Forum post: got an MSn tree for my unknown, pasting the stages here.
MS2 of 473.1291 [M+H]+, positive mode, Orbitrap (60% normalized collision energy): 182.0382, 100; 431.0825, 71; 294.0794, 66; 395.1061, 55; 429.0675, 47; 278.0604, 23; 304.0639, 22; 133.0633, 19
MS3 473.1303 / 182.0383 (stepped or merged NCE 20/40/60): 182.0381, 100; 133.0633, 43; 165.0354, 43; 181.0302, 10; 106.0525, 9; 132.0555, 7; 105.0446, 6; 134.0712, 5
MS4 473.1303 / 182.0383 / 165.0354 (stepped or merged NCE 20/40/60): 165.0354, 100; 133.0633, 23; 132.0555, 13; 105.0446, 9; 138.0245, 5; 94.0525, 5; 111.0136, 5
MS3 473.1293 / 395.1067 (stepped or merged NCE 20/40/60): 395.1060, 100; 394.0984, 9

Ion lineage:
C27H23Cl2N4+, minus C3H7Cl gives C24H16ClN4+
Formula: C27H22Cl2N4
Smiles: CC(C)N=c1cc2n(-c3ccc(Cl)cc3)c3ccccc3nc-2cc1Nc1ccc(Cl)cc1
Name: clofazimine
